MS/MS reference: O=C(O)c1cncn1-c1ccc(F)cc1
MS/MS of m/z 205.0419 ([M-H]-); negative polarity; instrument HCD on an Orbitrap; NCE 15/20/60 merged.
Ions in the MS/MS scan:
50.0031 = 0.162 | 67.0296 = 0.031 | 90.0343 = 0.042 | 110.0406 = 0.372 | 134.0408 = 0.024 | 161.0518 = 1.000
